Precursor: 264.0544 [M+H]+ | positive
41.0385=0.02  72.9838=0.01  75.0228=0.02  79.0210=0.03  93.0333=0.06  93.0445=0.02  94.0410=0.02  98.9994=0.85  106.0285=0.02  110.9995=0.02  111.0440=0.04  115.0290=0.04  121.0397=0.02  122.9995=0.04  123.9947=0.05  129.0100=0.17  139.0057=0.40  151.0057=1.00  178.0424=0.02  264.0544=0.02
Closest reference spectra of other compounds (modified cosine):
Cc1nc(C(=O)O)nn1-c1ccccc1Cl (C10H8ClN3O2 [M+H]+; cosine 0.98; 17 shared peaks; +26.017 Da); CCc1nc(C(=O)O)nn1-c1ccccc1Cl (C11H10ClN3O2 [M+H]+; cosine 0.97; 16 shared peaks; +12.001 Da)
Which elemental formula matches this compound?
C12H10ClN3O2
2D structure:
O=C(O)c1nc(C2CC2)n(-c2ccccc2Cl)n1
Which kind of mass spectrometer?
Orbitrap ID-X
Which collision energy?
60% (normalized)
